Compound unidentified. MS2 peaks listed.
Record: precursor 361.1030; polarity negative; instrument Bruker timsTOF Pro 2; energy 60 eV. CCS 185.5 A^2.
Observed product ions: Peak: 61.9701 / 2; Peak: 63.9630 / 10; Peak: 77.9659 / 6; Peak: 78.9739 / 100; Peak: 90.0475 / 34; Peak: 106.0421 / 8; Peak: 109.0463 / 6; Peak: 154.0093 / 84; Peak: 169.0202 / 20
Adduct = [M-H]-
Formula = C18H19FN2O3S
Name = N-[(1R)-7-fluoro-1,2,3,4-tetrahydronaphthalen-1-yl]-2-(4-sulfamoylphenyl)acetamide
Smiles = NS(=O)(=O)c1ccc(CC(=O)NC2CCCc3ccc(F)cc32)cc1
